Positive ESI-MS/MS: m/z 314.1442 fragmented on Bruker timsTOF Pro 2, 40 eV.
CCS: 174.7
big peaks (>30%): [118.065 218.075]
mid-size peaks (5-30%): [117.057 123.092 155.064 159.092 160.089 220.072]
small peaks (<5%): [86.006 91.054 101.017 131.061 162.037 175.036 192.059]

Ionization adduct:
[M+H]+
Neutral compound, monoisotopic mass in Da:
313.1361
Which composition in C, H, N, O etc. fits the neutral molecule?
C16H19N5S
MS2 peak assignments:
218.075 C11H12N3S+; 192.059 C9H10N3S+; 155.064 C7H11N2S+; 123.092 C7H11N2+; 91.054 C7H7+
Groups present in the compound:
thioether, benzene ring, pyrazole
Give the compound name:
3-{[2-(3,5-dimethyl-1H-pyrazol-1-yl)ethyl]sulfanyl}-5-(4-methylphenyl)-4H-1,2,4-triazole
Suggested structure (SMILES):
Cc1ccc(-c2nnc(SCCn3nc(C)cc3C)[nH]2)cc1
